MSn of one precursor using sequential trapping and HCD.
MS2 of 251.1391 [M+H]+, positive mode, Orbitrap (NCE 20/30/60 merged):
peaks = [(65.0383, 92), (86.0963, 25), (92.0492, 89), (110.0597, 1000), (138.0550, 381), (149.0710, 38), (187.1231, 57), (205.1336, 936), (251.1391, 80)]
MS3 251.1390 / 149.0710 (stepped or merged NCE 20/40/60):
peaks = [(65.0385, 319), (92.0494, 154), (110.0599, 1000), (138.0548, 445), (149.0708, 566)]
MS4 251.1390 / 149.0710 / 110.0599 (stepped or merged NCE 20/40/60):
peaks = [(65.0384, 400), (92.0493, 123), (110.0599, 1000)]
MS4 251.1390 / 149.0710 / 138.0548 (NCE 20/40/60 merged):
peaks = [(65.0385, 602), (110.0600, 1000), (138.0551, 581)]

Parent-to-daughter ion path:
C13H19N2O3+, minus C5H10O2 gives C8H9N2O+, minus C2HN gives C6H8NO+
Elemental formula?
C13H18N2O3
Deduced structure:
O=C(O)C(CC(C)C)NC(=O)c1ncccc1C
